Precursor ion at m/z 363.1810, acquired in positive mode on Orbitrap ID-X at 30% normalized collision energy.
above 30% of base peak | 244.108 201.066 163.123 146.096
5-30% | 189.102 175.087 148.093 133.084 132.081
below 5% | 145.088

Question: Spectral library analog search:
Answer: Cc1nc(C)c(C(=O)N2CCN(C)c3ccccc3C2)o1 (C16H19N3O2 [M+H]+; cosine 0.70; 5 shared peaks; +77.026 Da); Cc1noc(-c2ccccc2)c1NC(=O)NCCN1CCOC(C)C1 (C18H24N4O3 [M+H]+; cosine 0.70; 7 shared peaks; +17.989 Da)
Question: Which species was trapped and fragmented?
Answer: [M+H]+
Question: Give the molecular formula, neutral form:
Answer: C21H22N4O2
Question: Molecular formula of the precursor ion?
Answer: C21H23N4O2+
Question: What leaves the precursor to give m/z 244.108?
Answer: C8H9N
Question: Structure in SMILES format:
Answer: Cn1c(=O)ccc2ccc(NC(=O)NCCN3CCc4ccccc43)cc21
